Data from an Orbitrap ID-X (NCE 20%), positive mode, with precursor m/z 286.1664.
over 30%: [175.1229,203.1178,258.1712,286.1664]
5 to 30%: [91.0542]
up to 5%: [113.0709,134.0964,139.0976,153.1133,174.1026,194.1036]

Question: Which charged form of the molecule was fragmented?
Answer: [M+H]+
Question: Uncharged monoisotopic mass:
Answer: 285.1590
Question: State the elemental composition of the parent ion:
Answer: C15H20N5O+
Question: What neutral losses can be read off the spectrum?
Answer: CO (carbon monoxide) to 258.1712
Question: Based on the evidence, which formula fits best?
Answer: C15H19N5O
Question: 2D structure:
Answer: Cn1ncnc1CN1CCN(Cc2ccccc2)C(=O)C1
